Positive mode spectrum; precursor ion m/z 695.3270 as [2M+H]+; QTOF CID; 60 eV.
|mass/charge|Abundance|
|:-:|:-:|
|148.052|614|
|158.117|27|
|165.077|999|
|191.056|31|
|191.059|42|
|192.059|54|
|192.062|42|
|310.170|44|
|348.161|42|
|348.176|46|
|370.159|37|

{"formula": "C16H21N5O4", "smiles": "O=C(NCc1nc(-c2ccco2)n[nH]1)NC1CC(O)C12CCOCC2"}
